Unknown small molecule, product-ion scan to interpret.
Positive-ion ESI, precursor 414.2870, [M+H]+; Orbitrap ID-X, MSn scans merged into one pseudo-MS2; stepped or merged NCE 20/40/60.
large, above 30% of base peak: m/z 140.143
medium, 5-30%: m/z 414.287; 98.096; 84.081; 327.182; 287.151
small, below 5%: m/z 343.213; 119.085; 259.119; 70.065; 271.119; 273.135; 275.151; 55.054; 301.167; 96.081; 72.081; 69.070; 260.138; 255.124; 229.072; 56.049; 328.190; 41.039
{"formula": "C23H35N5O2", "smiles": "COc1cc2nc(N3CCCC3)nc(NCCCCCN3CCCC3)c2cc1OC"}
